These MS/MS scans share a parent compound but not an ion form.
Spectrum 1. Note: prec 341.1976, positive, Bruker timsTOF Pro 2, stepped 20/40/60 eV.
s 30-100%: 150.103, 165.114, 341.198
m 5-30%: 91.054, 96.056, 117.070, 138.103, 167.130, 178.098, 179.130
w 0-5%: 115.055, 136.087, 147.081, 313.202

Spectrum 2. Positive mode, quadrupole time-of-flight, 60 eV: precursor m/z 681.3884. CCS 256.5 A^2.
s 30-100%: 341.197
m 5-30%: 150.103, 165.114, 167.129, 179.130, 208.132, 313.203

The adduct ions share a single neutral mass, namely 340.1903 from 341.1976 as [M+H]+; 340.1906 from 681.3884 as [2M+H]+.
Molecular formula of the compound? C19H24N4O2. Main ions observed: from the [2M+H]+ precursor, 341.197 C19H25N4O2+; 313.203 C18H25N4O+; 179.130 C9H15N4+; 167.129 C8H15N4+; 150.103 C8H12N3+. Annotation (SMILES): O=C(COc1ccc2c(c1)CCC2)NCc1nnc2n1CCCCC2.
